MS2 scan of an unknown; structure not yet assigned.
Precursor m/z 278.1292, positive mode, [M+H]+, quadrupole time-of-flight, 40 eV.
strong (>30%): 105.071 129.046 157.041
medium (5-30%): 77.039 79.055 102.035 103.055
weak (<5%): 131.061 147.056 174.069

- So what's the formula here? C17H15N3O
- Suggested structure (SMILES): O=C(NCCc1ccccc1)c1ccc2nccnc2c1
